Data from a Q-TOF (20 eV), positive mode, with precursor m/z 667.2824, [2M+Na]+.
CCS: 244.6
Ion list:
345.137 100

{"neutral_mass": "322.1463", "formula": "C15H22N4O2S"}
